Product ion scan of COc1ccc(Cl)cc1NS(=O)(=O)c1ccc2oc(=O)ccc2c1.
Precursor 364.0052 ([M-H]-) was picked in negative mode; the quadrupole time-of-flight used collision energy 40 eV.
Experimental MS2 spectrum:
145.0296 52
208.9920 70
221.0491 2
249.0434 4
257.0252 3
284.0129 100
331.9788 3
348.9822 6
